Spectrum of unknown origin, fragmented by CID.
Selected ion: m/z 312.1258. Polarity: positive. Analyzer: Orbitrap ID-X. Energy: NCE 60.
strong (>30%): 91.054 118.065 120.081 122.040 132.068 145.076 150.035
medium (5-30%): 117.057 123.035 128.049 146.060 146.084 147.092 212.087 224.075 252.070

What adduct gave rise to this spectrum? [M+H]+. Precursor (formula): C16H15FN5O+. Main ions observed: 122.040 C7H5FN+; 91.054 C7H7+. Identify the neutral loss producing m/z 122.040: C9H10N4O. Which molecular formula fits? C16H14FN5O. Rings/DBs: 12. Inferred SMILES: Cc1ccccc1-n1nnc(C(=O)Nc2ccc(F)cc2)c1N.
